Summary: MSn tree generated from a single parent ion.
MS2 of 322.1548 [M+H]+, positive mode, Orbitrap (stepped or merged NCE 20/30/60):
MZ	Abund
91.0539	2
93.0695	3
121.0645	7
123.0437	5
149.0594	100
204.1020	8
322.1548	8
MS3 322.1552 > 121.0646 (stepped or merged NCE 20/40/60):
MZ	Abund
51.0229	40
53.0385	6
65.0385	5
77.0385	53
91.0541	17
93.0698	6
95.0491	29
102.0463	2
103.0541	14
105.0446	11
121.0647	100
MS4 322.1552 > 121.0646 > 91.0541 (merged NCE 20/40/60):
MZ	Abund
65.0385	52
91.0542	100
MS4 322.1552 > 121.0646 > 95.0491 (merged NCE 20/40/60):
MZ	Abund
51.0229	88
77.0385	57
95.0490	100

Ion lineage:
C19H20N3O2+ -(C11H11N3O)-> C8H9O+ -(CH2O)-> C7H7+
C19H20N3O2+ -(C11H11N3O)-> C8H9O+ -(C2H2)-> C6H7O+
Question: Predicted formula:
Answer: C19H19N3O2
Question: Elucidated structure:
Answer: c1ccc2c(c1)ncn2C1CN(Cc2ccc3c(c2)OCCO3)C1
